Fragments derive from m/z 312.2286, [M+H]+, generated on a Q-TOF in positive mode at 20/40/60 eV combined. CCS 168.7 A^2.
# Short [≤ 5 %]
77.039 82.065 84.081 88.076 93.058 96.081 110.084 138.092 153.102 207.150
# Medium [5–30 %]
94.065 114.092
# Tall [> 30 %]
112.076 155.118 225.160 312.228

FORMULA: C16H29N3O3
SMILES: CCCC(=O)N1CCC(C(=O)NCCN2CCOCC2)CC1
NAME: 1-butanoyl-N-[2-(morpholin-4-yl)ethyl]piperidine-4-carboxamide
